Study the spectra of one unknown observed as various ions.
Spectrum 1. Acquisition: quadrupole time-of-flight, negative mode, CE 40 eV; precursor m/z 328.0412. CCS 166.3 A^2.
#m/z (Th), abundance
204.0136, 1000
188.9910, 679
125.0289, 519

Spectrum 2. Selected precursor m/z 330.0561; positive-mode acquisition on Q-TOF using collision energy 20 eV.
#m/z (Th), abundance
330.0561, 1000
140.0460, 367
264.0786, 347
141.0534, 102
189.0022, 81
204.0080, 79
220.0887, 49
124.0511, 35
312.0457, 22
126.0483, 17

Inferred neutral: 329.0485 from 328.0412 as [M-H]-, 329.0488 from 330.0561 as [M+H]+
{"formula": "C12H12FN3O5S", "fragments": "from the [M+H]+ precursor, 189.0022 C7H6FO3S+", "smiles": "COc1ccc(S(=O)(=O)Nc2cc(C(=O)O)n(C)n2)cc1F", "name": "3-(3-fluoro-4-methoxybenzenesulfonamido)-1-methyl-1H-pyrazole-5-carboxylic acid"}
